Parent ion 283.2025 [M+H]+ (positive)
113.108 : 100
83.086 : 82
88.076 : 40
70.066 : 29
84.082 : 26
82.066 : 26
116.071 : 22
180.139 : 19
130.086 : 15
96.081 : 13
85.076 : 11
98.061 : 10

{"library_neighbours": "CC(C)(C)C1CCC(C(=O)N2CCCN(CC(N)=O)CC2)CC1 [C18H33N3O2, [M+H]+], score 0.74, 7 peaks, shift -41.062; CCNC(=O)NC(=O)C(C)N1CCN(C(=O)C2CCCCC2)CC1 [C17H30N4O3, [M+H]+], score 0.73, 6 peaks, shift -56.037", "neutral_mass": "282.1943", "candidate_formulas": "C8H26N8OS (+0.7 ppm), C15H26N2O3 (+3.1 ppm), C13H23FN6 (-5.7 ppm), C9H27N6O2P (+6.8 ppm), C15H29ClF2 (+9.3 ppm); 11 CHNOPSFCl formulas within 10 ppm", "formula": "C15H26N2O3", "fragments": "180.139 C11H18NO+, 116.071 C5H10NO2+, 113.108 C6H13N2+, 88.076 C4H10NO+, 84.082 C5H10N+, 83.086 C6H11+, 82.066 C5H8N+, 70.066 C4H8N+", "rdbe": "4", "groups": "carboxylic acid, amide, tertiary amine", "smiles": "O=C(O)CCN1CCCN(C(=O)CC2CCCC2)CC1", "instrument": "Bruker timsTOF Pro 2", "collision_energy": "60 eV"}
